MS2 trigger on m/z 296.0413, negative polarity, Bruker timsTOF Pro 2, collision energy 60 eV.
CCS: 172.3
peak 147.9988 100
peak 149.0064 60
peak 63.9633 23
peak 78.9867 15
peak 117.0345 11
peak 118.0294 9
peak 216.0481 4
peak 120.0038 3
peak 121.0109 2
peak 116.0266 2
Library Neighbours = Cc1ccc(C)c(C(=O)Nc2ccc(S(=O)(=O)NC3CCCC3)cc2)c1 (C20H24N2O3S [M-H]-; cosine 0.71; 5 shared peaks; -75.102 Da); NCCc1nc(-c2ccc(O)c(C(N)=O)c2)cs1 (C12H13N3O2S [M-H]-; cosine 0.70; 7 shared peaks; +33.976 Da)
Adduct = [M-H]-
Formula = C13H15NO3S2
Fragments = 216.0481 C12H10NOS-; 78.9867 CH3O2S-; 63.9633 O2S-
Rdbe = 7
Name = 4-[2-(2-methanesulfonylpropan-2-yl)-1,3-thiazol-4-yl]phenol
Smiles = CC(C)(c1nc(-c2ccc(O)cc2)cs1)S(C)(=O)=O
